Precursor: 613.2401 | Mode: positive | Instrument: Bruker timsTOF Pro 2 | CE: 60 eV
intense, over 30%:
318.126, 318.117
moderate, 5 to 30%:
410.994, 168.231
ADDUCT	[2M+Na]+
FORMULA	C15H21NO3S
